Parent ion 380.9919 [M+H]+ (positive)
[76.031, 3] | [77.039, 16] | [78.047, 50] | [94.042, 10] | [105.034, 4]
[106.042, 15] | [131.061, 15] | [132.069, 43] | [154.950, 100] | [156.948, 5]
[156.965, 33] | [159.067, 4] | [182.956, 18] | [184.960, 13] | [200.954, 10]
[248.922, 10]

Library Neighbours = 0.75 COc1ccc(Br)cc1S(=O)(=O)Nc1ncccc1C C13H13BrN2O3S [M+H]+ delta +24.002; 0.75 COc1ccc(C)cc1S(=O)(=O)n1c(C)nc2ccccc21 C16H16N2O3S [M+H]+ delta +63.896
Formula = C15H13BrN2O3S
Smiles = c1c(Br)ccc(OC)c1S(=O)(=O)n1c(C)nc2ccccc21
Instrument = Bruker timsTOF Pro 2
Collision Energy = 40 eV
Ccs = 170.7
